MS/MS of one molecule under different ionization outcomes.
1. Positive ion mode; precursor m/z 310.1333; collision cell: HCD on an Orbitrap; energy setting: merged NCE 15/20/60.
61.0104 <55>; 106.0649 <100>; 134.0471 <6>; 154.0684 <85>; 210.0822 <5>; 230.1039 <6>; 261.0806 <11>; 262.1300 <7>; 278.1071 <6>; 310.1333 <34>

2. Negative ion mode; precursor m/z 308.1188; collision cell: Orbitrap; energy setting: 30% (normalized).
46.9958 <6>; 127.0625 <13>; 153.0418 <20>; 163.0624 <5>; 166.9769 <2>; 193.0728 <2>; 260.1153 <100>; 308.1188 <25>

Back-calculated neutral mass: 309.1260 from 310.1333 as [M+H]+, 309.1261 from 308.1188 as [M-H]-.
Question: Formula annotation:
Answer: C13H19N5O2S
Question: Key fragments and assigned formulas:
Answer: from the [M+H]+ precursor, 262.1300 C12H16N5O2+; 261.0806 C12H13N4OS+; 154.0684 C8H12NS+; 106.0649 C7H8N+; 61.0104 C2H5S+
Question: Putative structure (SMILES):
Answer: COCc1nc(NC(=O)C(CCSC)n2cccc2)n[nH]1
